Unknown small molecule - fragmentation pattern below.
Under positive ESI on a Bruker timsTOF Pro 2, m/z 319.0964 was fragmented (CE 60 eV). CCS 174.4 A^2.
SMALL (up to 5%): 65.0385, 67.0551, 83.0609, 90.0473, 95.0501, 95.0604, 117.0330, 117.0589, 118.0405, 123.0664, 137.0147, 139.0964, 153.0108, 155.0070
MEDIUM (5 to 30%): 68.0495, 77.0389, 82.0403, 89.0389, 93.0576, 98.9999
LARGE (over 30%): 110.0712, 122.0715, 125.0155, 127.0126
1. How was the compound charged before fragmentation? [M+H]+
2. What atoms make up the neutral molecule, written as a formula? C15H15ClN4O2
3. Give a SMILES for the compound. O=C(NCc1nnc2n1CCC2)C1Cc2cc(Cl)ccc2O1
